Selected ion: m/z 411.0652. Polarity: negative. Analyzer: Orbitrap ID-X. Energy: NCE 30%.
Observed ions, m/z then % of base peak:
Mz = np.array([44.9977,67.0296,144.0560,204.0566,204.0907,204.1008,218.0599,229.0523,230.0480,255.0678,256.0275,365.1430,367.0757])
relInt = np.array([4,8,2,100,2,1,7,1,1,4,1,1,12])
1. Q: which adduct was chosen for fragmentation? [M-H]-
2. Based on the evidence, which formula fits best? C20H14ClFN4O3
3. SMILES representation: O=C(O)C1=CC(c2ccc(Cl)cc2)n2ncc(C(=O)Nc3ccc(F)cc3)c2N1
4. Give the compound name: 7-(4-CHLOROPHENYL)-3-[(4-FLUOROPHENYL)CARBAMOYL]-4H,7H-PYRAZOLO[1,5-A]PYRIMIDINE-5-CARBOXYLIC ACID
